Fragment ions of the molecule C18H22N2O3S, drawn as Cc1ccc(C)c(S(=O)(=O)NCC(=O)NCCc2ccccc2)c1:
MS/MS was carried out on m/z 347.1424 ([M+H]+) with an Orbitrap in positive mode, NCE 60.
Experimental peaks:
big peaks (>30%): 105.0694 [C8H9+] | mid-size peaks (5-30%): 79.0538 [C6H7+], 91.0538 [C7H7+], 103.0538 [C8H7+], 123.0800, 133.0756 | small peaks (<5%): 95.0487, 125.0415 [C7H9S+]
